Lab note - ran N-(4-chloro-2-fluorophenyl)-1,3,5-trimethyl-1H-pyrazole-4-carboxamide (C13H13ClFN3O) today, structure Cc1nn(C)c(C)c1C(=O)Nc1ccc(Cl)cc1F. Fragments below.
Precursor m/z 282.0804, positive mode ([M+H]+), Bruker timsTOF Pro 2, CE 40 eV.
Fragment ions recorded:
70.065,0.10 96.069,0.02 [C5H8N2+] 109.076,0.03 [C6H9N2+] 111.092,1.00 [C6H11N2+] 116.991,0.09 122.048,0.03
137.071,0.25 [C7H9N2O+] 144.001,0.60 [C6H4ClFN+] 171.996,0.02 [C7H4ClFNO+]
